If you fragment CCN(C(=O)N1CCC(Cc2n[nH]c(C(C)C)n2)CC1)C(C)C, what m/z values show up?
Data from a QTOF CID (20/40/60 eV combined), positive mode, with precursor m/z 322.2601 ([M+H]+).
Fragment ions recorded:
<pre>
72.045/87
114.092/159
124.087/21
125.095/52
138.103/53
150.103/49
164.119/25
176.118/27
178.134/26
190.134/23
192.150/196
218.129/27
235.156/1000
322.260/151
</pre>
Collision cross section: 178.5
